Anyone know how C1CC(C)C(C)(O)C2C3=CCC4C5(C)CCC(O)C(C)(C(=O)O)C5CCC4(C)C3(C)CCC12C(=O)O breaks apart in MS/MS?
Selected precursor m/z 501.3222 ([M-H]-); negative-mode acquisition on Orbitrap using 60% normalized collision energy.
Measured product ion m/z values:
[71.050, 54]|[379.298, 64]|[439.319, 100]
